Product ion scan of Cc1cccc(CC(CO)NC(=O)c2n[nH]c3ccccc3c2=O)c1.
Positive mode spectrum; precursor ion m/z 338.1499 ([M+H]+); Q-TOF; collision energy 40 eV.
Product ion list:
```
{77.039, 2.9%}
{79.055, 2.9%}
{89.040, 2.1%}
{90.035, 4.6%}
{91.055, 5.2%}
{103.055, 4.3%}
{105.070, 100.0%}
{116.063, 2.6%}
{117.045, 5.6%}
{119.086, 8.4%}
{131.086, 32.6%}
{145.040, 65.6%}
{148.113, 4.7%}
{172.051, 76.0%}
{173.035, 47.5%}
```
Ion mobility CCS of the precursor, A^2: 180.2
